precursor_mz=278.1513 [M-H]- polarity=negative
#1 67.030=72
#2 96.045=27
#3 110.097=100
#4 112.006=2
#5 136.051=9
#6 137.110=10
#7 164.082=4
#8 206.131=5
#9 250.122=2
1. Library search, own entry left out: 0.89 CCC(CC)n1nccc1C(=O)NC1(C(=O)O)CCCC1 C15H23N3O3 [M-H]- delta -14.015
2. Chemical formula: C14H21N3O3
3. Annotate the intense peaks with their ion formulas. 206.131 C11H16N3O-, 137.110 C8H13N2-, 136.051 C6H6N3O-, 96.045 C5H6NO-, 67.030 C3H3N2-
4. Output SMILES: CCC(CC)n1nccc1C(=O)NC1(C(=O)O)CCC1
5. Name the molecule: 1-[1-(pentan-3-yl)-1H-pyrazole-5-amido]cyclobutane-1-carboxylic acid
6. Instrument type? Bruker timsTOF Pro 2
7. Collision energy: 40 eV
8. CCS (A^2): 171.5
